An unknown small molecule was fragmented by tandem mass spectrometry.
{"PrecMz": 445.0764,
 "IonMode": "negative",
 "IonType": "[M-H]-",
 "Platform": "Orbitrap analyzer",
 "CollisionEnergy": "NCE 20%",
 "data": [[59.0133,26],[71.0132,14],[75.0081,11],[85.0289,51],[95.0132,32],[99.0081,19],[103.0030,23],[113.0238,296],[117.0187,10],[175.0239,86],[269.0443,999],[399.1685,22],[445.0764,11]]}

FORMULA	C21H18O11
SMILES	O=C(O)C1OC(Oc2cc3oc(-c4ccccc4)cc(=O)c3c(O)c2O)C(O)C(O)C1O
NAME	Baicalin
